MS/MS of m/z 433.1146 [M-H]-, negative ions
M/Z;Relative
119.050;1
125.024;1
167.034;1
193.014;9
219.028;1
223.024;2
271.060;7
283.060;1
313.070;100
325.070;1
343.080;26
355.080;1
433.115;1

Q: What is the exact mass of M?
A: 434.1213
Q: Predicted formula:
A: C21H22O10
Q: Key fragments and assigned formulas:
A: 343.080 C18H15O7-; 313.070 C17H13O6-; 271.060 C15H11O5-; 193.014 C9H5O5-
Q: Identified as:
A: Naringenin-6-C-glucoside
Q: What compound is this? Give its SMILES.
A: O=C1CC(c2ccc(O)cc2)Oc2cc(O)c(C3OC(CO)C(O)C(O)C3O)c(O)c21
Q: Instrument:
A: Orbitrap ID-X
Q: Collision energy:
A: NCE 30%
